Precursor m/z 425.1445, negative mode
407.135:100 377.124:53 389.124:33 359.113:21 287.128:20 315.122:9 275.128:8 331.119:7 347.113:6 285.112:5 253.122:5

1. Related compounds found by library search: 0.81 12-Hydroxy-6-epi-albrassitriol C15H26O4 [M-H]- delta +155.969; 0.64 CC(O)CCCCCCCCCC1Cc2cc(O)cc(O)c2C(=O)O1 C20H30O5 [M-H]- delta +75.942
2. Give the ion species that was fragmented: [M-H]-
3. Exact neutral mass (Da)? 426.1526
4. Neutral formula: C20H26O10
5. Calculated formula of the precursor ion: C20H25O10-
6. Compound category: Prenol lipids
7. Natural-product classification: Terpenoids; Triterpenoids
8. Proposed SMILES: CC1=CC(=O)C(O)C2(C)C1CC1OC(=O)C(O)C3(O)C4(CO)OCC13C2C(O)C4O
9. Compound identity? yadanziolide A
10. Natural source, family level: Simaroubaceae
11. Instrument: Orbitrap ID-X
12. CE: 20% (normalized)
